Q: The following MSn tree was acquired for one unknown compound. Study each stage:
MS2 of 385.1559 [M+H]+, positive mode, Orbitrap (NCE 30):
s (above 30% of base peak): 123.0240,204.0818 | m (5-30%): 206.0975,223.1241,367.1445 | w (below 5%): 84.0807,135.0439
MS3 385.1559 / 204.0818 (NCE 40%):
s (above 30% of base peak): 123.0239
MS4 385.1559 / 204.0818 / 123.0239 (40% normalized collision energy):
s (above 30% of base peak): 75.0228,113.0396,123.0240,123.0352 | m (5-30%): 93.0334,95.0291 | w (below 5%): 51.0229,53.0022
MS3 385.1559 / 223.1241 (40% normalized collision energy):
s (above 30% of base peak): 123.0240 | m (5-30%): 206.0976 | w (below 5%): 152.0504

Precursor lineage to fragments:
C21H22FN2O4+, minus C9H11NO3 gives C12H11FNO+, minus C5H7N gives C7H4FO+
C21H22FN2O4+, minus C9H6O3 gives C12H16FN2O+
Neutral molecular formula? C21H21FN2O4
Structure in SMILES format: O=C(Cc1cccc(C(=O)O)c1)NC1CCN(C(=O)c2ccccc2F)CC1
